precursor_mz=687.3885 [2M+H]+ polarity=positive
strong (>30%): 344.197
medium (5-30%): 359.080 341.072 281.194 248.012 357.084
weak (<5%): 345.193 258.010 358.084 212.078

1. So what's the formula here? C19H25N3O3
2. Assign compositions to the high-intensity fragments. 344.197 C19H26N3O3+
3. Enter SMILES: O=C(CCC1CCCCO1)Nc1ccc2[nH]c(C3CCCO3)nc2c1
4. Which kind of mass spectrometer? Bruker timsTOF Pro 2
5. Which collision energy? stepped 20/40/60 eV
6. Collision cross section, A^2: 258.6
